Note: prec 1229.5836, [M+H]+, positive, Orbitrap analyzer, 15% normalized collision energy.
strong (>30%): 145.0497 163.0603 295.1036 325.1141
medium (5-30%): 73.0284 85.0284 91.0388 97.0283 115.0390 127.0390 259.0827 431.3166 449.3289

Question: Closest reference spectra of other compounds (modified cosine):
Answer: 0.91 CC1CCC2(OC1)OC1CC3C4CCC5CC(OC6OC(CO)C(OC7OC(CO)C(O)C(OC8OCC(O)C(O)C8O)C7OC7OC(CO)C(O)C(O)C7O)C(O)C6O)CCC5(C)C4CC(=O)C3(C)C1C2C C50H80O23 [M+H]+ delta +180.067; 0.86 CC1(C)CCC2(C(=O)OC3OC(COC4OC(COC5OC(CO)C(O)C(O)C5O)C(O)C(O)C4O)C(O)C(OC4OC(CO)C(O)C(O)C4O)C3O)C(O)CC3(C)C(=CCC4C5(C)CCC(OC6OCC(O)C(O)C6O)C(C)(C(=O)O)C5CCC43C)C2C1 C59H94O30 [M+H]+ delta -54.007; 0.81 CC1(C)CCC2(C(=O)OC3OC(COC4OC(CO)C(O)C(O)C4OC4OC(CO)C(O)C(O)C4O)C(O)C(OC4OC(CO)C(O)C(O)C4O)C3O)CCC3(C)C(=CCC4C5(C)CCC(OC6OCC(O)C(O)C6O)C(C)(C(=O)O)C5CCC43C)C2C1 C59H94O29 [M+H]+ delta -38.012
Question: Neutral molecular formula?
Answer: C56H92O29
Question: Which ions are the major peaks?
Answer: 449.3289 C27H45O5+, 325.1141 C12H21O10+, 295.1036 C11H19O9+, 163.0603 C6H11O5+, 145.0497 C6H9O4+
Question: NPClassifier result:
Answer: Terpenoids; Steroids
Question: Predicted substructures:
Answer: alcohol, glycoside, steroid-type tetracycle
Question: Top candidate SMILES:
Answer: CC1CCC2(OC1)OC1C(O)C3C4CCC5CC(OC6OC(CO)C(OC7OC(CO)C(O)C(OC8OCC(O)C(O)C8O)C7OC7OC(CO)C(O)C(OC8OC(CO)C(O)C(O)C8O)C7O)C(O)C6O)C(O)CC5(C)C4CCC3(C)C1C2C
Question: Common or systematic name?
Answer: Digitonin
Question: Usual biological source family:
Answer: Plantaginaceae
